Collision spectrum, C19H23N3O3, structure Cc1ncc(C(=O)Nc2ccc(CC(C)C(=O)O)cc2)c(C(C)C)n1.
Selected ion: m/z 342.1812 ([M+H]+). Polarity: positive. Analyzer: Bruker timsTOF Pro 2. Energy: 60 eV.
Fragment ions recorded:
106.065:999[C7H8N+] 163.087:840[C9H11N2O+] 94.065:816[C6H8N+] 145.076:638[C9H9N2+] 121.076:497[C7H9N2+] 135.092:458[C8H11N2+] 211.091:420 80.050:390
